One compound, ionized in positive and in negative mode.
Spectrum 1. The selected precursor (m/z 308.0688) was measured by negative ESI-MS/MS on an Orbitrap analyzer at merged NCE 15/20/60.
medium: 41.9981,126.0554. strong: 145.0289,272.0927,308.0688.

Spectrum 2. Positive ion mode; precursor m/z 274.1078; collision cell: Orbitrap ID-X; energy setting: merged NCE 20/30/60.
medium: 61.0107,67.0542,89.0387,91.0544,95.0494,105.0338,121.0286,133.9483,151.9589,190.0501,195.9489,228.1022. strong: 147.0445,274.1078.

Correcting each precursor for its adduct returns 273.0994 from 308.0688 as [M+Cl]-; 273.1005 from 274.1078 as [M+H]+.
{"formula": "C15H15NO4", "fragments": "from the [M+H]+ precursor, 228.1022 C14H14NO2+, 190.0501 C10H8NO3+, 147.0445 C9H7O2+, 95.0494 C6H7O+, 67.0542 C5H7+", "smiles": "OC1(CNC(=O)c2cc(=O)c3ccccc3o2)CCC1"}
